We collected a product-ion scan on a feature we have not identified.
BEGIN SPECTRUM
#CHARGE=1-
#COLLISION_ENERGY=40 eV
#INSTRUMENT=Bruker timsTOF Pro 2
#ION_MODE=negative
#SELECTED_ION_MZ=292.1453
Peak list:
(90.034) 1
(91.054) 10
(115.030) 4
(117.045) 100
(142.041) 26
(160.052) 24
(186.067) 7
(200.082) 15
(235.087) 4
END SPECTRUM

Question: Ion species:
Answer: [M-H]-
Question: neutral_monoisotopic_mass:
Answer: 293.1528
Question: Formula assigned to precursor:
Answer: C18H18N3O-
Question: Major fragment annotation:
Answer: 200.082 C11H10N3O-; 186.067 C10H8N3O-; 160.052 C8H6N3O-; 142.041 C8H4N3-; 117.045 C7H5N2-; 115.030 C7H3N2-; 91.054 C7H7-
Question: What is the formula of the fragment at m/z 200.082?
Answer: C11H10N3O-
Question: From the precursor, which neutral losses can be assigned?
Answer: C7H8 (toluene) to 200.082
Question: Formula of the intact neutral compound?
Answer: C18H19N3O
Question: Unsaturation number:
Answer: 11
Question: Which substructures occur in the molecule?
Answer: amide, benzene ring, pyrazole
Question: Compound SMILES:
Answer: CCC(Cc1ccccc1)NC(=O)c1cccc2cn[nH]c12
Question: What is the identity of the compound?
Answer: N-(1-phenylbutan-2-yl)-1H-indazole-7-carboxamide
